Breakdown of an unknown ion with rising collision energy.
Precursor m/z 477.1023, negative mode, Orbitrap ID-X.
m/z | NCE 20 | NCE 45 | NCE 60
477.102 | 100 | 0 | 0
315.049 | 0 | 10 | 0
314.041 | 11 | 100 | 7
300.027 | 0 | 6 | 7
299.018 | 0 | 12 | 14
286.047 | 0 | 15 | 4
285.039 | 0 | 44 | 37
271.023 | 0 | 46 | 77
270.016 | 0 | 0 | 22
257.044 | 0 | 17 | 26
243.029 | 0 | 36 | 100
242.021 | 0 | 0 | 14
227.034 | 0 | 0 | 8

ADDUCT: [M-H]-
FORMULA: C22H22O12
CLASS: Flavonoid glycosides
NP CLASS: Shikimates and Phenylpropanoids / Flavonoids / Flavonols
SMILES: COc1cc(-c2oc3cc(O)cc(O)c3c(=O)c2OC2OC(CO)C(O)C(O)C2O)ccc1O
NAME: Isorhamnetin 3-galactoside
